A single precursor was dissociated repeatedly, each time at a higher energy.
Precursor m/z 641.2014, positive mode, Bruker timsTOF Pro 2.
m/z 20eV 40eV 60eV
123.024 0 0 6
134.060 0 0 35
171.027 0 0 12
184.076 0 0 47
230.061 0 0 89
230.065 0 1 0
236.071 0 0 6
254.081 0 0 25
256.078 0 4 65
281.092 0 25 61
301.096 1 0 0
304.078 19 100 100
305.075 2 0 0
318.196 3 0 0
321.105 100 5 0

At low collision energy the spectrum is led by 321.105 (C16H15F2N2O3+); at high energy, 304.078 (C16H12F2NO3+) takes over.
Which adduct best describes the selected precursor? [2M+H]+. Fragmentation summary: 321.105 C16H15F2N2O3+; 304.078 C16H12F2NO3+; 281.092 C16H13N2O3+; 254.081 C15H12NO3+; 184.076 C9H11FNO2+; 134.060 C8H8NO+. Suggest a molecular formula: C16H14F2N2O3. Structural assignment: NC(=O)c1cccc(CNC(=O)c2cccc(OC(F)F)c2)c1.
